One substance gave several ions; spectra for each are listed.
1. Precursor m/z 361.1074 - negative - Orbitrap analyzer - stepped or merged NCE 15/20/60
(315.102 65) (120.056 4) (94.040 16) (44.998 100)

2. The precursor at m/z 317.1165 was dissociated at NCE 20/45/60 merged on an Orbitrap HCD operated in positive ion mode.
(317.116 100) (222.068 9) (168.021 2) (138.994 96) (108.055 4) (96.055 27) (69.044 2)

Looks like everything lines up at 316.1092 from 361.1074 as [M+HCOO]-, 316.1092 from 317.1165 as [M+H]+ neutral.
formula	C16H17ClN4O
fragments	from the [M+HCOO]- precursor, 315.102 C16H16ClN4O-, 94.040 C4H4N3-
smiles	O=C(c1ccccc1Cl)N1CCC(Nc2ccncn2)CC1
